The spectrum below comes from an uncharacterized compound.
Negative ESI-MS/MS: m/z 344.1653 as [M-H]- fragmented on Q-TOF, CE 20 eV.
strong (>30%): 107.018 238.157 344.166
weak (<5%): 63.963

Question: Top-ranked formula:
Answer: C15H27N3O4S
Question: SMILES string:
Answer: CCCS(=O)(=O)N1CCCCC1C(=O)NCCC1CCC(=O)N1
